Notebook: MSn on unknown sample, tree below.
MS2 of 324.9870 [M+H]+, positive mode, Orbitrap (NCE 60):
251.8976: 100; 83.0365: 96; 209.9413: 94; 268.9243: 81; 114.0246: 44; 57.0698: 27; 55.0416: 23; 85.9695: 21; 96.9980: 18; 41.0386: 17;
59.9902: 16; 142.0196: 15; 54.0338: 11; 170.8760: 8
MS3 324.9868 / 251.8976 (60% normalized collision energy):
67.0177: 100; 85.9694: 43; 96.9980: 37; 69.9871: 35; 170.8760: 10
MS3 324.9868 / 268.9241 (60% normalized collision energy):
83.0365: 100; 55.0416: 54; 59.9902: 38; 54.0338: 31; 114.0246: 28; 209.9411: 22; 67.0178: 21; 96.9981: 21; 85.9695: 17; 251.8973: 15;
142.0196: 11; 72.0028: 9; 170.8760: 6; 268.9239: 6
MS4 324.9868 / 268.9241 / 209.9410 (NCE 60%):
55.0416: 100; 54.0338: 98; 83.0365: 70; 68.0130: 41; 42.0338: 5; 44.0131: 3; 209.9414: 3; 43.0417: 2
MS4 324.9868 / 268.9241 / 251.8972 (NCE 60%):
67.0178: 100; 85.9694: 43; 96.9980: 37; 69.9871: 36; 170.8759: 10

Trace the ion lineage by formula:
C9H14IN2OS+, minus C4H11N gives C5H3INOS+
C9H14IN2OS+, minus C4H8 gives C5H6IN2OS+, minus CHNS gives C4H5INO+
C9H14IN2OS+, minus C4H8 gives C5H6IN2OS+, minus H3N gives C5H3INOS+
FORMULA: C9H13IN2OS
SMILES: CCCCSc1nc(=O)c(I)c(C)[nH]1
